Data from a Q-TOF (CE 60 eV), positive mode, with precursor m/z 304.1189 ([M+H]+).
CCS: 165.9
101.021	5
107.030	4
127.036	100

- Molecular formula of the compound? C14H19F2NO2S
- What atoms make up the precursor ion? C14H20F2NO2S+
- Structure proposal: Fc1cc(F)ccc1C(CC)NCC1CCCS1(=O)=O
